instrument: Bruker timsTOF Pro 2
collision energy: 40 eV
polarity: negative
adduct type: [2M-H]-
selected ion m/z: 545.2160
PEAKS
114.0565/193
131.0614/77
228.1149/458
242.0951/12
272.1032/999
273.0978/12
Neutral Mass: 273.1113
Precursor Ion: C28H29N6O6-
Fragments: 272.1032 C14H14N3O3-; 228.1149 C13H14N3O-; 114.0565 C5H8NO2-
Formula: C14H15N3O3
Rdbe: 9
Groups: carboxylic acid, amide, benzene ring, pyrrolidine, pyrazole
Smiles: O=C(O)C1CCN(C(=O)Cn2ncc3ccccc32)C1
Name: 1-[2-(1H-indazol-1-yl)acetyl]pyrrolidine-3-carboxylic acid
